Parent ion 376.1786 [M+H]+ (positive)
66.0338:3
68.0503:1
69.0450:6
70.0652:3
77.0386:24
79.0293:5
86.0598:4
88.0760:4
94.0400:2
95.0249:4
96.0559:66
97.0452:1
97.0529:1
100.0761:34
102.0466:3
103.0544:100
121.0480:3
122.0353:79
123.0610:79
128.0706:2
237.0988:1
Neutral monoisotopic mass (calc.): 375.1707. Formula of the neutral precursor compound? C18H22FN5O3. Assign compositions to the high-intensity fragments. 123.0610 C8H8F+; 122.0353 C5H4N3O+; 103.0544 C8H7+. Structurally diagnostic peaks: 100.0761 = methylene-morpholinium, 77.0386 = phenyl. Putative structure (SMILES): O=C(NCCc1cccc(F)c1)Nc1ccn(CC(=O)N2CCOCC2)n1. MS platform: Bruker timsTOF Pro 2. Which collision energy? 60 eV. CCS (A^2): 193.1.
